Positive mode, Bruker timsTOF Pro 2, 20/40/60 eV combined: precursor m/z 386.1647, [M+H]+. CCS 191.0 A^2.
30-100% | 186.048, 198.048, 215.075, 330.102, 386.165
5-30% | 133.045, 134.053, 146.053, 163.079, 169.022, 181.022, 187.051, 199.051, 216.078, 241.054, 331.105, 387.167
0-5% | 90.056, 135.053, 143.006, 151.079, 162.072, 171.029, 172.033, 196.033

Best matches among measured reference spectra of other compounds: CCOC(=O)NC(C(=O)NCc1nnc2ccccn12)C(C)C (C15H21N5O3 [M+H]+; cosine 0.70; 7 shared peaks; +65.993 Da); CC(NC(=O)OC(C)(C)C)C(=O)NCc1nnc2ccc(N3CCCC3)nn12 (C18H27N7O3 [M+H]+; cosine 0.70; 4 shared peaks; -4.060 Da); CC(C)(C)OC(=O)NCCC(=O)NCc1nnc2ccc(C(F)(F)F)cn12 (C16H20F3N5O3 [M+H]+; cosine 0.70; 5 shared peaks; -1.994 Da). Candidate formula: C18H25ClFN3O3. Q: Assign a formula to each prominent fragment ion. 330.102 C14H18ClFN3O3+; 215.075 C10H13ClFN2+; 198.048 C10H10ClFN+; 186.048 C9H10ClFN+; 134.053 C9H7F+. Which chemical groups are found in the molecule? carboxylic acid, tertiary amine, urea, benzene ring, pyrrolidine, aryl fluoride, aryl chloride. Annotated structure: c1cc(Cl)c(F)cc1C1C(NC(=O)NCCC(=O)O)CCN1C(C)(C)C.
